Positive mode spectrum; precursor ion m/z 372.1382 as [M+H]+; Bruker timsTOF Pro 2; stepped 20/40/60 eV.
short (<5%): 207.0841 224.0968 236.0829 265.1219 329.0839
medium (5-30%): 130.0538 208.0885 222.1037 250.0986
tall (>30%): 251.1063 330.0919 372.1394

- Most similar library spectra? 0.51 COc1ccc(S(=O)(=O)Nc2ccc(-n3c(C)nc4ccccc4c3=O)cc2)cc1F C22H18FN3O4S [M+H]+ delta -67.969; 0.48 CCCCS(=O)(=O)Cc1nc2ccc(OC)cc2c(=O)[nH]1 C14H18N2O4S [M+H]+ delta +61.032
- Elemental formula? C19H21N3O3S
- Annotate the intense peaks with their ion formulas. 330.0919 C16H16N3O3S+; 250.0986 C15H12N3O+; 222.1037 C14H12N3+
- 2D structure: Cc1cc(Nc2ncnc3ccc(S(C)(=O)=O)cc23)ccc1OC(C)C
